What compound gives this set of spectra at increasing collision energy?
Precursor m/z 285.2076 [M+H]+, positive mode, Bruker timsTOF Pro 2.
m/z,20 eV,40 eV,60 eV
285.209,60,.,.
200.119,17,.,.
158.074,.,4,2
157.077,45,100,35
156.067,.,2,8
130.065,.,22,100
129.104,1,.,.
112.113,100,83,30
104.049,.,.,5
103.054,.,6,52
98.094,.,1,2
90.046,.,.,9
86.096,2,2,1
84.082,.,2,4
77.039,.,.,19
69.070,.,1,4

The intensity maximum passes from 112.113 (C7H14N+) at low energy to 130.065 (C9H8N+) at high energy.
formula: C17H24N4
smiles: c1cn(-c2ccc(CNCCN3CCCCC3)cc2)cn1
